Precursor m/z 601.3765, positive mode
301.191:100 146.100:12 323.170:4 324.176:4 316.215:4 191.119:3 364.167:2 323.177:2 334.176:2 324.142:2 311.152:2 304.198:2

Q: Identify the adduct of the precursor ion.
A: [2M+H]+
Q: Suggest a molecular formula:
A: C18H24N2O2
Q: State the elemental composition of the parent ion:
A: C36H49N4O4+
Q: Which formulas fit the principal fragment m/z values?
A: 301.191 C18H25N2O2+
Q: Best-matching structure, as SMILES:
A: N(CCC1CCCCO1)C(=O)NC1C2Cc3ccccc3C21
Q: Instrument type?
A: Bruker timsTOF Pro 2
Q: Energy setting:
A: 20 eV
Q: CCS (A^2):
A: 253.5
